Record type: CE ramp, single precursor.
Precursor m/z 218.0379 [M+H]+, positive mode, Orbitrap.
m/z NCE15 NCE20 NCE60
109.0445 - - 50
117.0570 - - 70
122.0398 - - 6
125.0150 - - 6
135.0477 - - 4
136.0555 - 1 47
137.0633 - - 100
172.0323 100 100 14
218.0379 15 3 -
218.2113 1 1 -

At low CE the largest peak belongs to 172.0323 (C8H8ClFN+); by high CE, 137.0633 (C8H8FN+) is largest.
Formula: C9H9ClFNO2
Name: 2-CHLORO-6-FLUORO-DL-PHENYLALANINE
Smiles: NC(Cc1c(F)cccc1Cl)C(=O)O
